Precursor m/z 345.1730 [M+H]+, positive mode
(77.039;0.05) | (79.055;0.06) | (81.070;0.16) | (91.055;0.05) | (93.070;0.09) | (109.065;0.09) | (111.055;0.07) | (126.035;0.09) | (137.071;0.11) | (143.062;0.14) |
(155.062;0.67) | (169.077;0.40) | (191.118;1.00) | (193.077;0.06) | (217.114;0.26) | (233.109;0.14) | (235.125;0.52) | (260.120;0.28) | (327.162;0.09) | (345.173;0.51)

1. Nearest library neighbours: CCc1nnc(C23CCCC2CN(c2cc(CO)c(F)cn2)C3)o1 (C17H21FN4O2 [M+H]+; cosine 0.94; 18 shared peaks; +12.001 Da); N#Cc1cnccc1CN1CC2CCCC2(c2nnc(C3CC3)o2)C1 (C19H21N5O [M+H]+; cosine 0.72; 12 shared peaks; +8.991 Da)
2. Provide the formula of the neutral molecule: C18H21FN4O2
3. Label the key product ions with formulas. 235.125 C13H16FN2O+, 191.118 C11H15N2O+, 155.062 C7H8FN2O+
4. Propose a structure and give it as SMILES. OCc1cc(N2CC3CCCC3(c3nnc(C4CC4)o3)C2)ncc1F
5. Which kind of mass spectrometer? Bruker timsTOF Pro 2
6. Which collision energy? 40 eV
7. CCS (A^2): 183.4
